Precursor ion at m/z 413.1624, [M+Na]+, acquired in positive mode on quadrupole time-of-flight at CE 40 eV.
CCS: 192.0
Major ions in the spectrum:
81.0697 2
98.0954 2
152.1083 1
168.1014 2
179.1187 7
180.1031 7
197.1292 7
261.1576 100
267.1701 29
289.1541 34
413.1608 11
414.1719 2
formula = C19H26N4O3S
fragments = 261.1576 C13H22N2NaO2+, 197.1292 C10H17N2O2+, 180.1031 C10H14NO2+, 179.1187 C10H15N2O+
smiles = CCCC(=O)NCC1CCCN(C(=O)CCc2nc(-c3ccsc3)no2)C1
name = N-[(1-{3-[3-(thiophen-3-yl)-1,2,4-oxadiazol-5-yl]propanoyl}piperidin-3-yl)methyl]butanamide
